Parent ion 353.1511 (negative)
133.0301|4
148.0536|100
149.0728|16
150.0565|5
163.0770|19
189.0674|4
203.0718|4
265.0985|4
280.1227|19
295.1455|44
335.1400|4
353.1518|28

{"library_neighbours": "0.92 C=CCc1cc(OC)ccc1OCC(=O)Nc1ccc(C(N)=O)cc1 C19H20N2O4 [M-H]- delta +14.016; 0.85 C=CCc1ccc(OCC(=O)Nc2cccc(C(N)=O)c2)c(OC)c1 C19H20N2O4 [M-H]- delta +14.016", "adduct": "[M-H]-", "neutral_mass": "354.1580", "candidate_formulas": "C20H22N2O4 (+1.2 ppm), C16H29F2O2PS (-2.9 ppm), C17H26N2O4S (-8.3 ppm); 66 CHNOPSFCl formulas within 10 ppm", "formula": "C20H22N2O4", "smiles": "C=CCc1cc(OC)ccc1OCC(=O)Nc1cccc(C(=O)NC)c1", "instrument": "Bruker timsTOF Pro 2", "collision_energy": "stepped 20/40/60 eV", "ccs": "194.7"}
